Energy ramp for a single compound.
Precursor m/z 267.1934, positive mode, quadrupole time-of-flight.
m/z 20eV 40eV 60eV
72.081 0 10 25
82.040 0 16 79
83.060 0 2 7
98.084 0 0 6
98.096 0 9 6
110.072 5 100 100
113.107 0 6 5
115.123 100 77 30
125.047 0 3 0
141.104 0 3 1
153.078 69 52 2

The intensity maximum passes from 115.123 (C6H15N2+) at low energy to 110.072 (C5H8N3+) at high energy.
Q: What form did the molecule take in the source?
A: [M+H]+
Q: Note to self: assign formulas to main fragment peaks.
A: 153.078 C6H9N4O+; 115.123 C6H15N2+; 110.072 C5H8N3+; 82.040 C3H4N3+; 72.081 C4H10N+
Q: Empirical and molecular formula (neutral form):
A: C12H22N6O
Q: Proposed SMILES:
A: CCn1cnnc1CNC(=O)N1CCN(C)CC1C
